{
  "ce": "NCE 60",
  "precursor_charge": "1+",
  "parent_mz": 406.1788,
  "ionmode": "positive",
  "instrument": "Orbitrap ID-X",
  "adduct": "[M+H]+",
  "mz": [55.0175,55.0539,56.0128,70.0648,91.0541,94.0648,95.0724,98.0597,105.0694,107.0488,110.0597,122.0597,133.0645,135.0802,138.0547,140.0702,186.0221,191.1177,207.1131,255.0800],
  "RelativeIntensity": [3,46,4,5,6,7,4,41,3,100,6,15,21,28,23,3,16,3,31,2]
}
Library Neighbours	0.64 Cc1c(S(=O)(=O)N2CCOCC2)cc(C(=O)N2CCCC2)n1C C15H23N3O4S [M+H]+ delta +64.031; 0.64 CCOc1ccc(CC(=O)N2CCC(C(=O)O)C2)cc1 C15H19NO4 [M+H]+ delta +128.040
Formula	C20H27N3O4S
Fragments	186.0221 C7H8NO3S+; 135.0802 C9H11O+; 133.0645 C9H9O+; 122.0597 C7H8NO+; 107.0488 C7H7O+; 98.0597 C5H8NO+; 94.0648 C6H8N+; 55.0539 C4H7+
Smiles	C1CCCN1C(=O)c1cc(S(=O)(=O)NCc2ccc(OCC)cc2)c(C)n1C
Name	N-[(4-ETHOXYPHENYL)METHYL]-1,2-DIMETHYL-5-(PYRROLIDINE-1-CARBONYL)-1H-PYRROLE-3-SULFONAMIDE
